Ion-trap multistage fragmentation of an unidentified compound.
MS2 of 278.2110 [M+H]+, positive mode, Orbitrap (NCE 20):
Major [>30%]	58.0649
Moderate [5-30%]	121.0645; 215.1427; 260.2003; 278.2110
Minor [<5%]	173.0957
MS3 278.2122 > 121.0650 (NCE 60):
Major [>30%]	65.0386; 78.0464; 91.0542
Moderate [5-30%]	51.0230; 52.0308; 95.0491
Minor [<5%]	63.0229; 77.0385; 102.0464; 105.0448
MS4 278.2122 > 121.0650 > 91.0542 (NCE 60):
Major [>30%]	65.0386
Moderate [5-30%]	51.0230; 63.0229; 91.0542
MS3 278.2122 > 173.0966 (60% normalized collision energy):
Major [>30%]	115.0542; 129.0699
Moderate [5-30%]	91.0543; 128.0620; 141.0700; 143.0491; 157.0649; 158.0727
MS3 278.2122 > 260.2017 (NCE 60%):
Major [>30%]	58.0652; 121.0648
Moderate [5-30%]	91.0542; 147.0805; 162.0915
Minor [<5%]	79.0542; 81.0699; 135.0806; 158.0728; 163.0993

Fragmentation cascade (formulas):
C17H28NO2+ -(C9H19NO)-> C8H9O+ -(CH2O)-> C7H7+
C17H28NO2+ -(C5H15NO)-> C12H13O+
C17H28NO2+ -(H2O)-> C17H26NO+
{"formula": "C17H27NO2", "smiles": "CN(C)CC(c1ccc(OC)cc1)C1(O)CCCCC1", "name": "venlafaxine"}
